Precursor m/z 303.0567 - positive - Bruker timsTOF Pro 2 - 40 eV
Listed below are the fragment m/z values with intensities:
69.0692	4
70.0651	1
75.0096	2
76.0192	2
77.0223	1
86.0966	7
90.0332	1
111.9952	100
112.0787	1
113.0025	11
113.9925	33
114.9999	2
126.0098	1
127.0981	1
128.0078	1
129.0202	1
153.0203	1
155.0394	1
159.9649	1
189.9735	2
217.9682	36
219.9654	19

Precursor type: [M+H]+. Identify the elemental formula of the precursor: C12H16ClN2O3S+. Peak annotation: 217.9682 C7H5ClNO3S+, 111.9952 C5H3ClN+, 86.0966 C5H12N+, 69.0692 C5H9+. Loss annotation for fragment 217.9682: C5H11N. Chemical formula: C12H15ClN2O3S. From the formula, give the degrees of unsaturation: 6. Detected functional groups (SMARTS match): amide; sulfone; pyridine; aryl chloride. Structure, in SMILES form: CC(NC(=O)CS(=O)(=O)c1ncccc1Cl)C1CC1. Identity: 2-[(3-chloropyridin-2-yl)sulfonyl]-N-(1-cyclopropylethyl)acetamide.
